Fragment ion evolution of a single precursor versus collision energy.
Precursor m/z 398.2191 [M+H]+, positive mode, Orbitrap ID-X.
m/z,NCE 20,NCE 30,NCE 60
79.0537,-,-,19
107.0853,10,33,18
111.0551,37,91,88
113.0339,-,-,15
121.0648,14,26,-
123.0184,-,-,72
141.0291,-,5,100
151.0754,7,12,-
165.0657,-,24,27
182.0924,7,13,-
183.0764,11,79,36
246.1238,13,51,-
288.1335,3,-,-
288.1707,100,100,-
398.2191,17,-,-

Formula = C21H27N5O3
Smiles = Cc1cnc(OCC23CCCC2CN(C(=O)c2ccc(=O)n(C(C)C)n2)C3)nc1
